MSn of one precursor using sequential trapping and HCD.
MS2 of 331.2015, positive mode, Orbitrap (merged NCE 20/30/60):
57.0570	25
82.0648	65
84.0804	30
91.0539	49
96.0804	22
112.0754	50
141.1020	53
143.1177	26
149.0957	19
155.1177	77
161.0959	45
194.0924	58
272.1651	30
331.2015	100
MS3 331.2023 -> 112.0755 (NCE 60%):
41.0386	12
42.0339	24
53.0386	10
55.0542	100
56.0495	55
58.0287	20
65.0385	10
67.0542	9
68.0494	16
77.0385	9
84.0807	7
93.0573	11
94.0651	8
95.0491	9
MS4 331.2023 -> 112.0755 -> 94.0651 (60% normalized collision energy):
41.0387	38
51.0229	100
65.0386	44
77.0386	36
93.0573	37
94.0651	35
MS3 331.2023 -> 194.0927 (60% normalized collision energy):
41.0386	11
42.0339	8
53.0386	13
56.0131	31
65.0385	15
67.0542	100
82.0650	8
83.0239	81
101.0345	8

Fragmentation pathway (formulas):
C19H27N2O3+ -(C13H17NO2)-> C6H10NO+ -(H2O)-> C6H8N+
- Which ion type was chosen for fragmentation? [M+H]+
- Give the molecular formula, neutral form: C19H26N2O3
- Give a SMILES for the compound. CNC(=O)C1CCN(C(=O)COc2ccc3c(c2)CCCC3)CC1
